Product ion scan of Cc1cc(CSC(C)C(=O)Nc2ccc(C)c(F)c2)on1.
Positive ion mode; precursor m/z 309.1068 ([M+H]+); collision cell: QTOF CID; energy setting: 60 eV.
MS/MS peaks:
STRONG at m/z 96.0443.
MEDIUM at m/z 68.0495 82.0652 109.0448 111.0479 124.0556 126.0712 128.0167 136.0559 137.0635 152.0872.
WEAK at m/z 110.0510.
